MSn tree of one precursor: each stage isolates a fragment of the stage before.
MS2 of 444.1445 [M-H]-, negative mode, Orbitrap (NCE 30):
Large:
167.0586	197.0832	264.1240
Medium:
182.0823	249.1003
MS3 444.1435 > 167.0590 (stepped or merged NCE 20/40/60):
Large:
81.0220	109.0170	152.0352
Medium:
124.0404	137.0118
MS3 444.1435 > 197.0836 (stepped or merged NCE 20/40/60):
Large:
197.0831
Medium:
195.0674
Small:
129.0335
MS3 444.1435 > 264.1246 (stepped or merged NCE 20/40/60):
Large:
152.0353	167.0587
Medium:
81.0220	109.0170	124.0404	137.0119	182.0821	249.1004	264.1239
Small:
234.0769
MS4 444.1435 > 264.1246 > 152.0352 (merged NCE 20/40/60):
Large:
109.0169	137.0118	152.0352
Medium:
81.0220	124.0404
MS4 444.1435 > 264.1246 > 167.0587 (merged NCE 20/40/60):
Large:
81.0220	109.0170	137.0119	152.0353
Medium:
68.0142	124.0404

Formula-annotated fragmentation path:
C21H23ClN5O4- -(C10H14ClNO4)-> C11H9N4-
C21H23ClN5O4- -(C7H5ClN4)-> C14H18NO4- -(C6H9O)-> C8H9NO3-
{"formula": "C21H24ClN5O4", "smiles": "COc1cc(NC(=O)C2CCCN(c3nnc4ccc(Cl)cn34)C2)cc(OC)c1OC", "name": "1-{6-CHLORO-[1,2,4]TRIAZOLO[4,3-A]PYRIDIN-3-YL}-N-(3,4,5-TRIMETHOXYPHENYL)PIPERIDINE-3-CARBOXAMIDE"}
